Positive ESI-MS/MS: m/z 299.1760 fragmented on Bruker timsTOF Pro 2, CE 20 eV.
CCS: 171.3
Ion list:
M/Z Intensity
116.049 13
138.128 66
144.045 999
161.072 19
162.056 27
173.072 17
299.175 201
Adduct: [M+H]+
Molecular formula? C18H22N2O2
Any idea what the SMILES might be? O=C(NCC1CCOC2(CCC2)C1)c1cc2ccccn2c1
